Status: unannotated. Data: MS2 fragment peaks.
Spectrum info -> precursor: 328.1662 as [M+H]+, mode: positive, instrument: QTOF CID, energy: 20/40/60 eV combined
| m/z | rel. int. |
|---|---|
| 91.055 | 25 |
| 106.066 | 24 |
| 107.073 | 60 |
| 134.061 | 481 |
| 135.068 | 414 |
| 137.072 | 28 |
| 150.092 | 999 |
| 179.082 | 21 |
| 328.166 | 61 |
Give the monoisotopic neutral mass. 327.1583. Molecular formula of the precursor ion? C18H22N3O3+. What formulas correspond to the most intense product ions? 150.092 C9H12NO+, 135.068 C8H9NO+, 134.061 C8H8NO+, 107.073 C7H9N+. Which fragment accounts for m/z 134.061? C8H8NO+. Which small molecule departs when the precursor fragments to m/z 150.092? C9H10N2O2. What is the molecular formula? C18H21N3O3. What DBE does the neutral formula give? 10. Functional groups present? amide, methoxy, aniline nitrogen, benzene ring. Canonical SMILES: COc1ccc(C)cc1NCCC(=O)Nc1ccc(C(N)=O)cc1. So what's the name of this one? 4-{3-[(2-methoxy-5-methylphenyl)amino]propanamido}benzamide.
